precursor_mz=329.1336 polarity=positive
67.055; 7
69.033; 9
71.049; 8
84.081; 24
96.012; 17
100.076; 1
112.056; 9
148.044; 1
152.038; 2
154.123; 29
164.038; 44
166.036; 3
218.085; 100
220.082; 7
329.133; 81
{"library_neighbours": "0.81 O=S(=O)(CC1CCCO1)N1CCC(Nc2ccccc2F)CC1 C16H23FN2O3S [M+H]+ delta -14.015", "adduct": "[M+H]+", "neutral_mass": "328.1257", "formula": "C15H21FN2O3S", "smiles": "O=S(=O)(C1CCOC1)N1CCC(Nc2ccccc2F)CC1", "instrument": "Bruker timsTOF Pro 2", "collision_energy": "20 eV", "ccs": "168.2"}
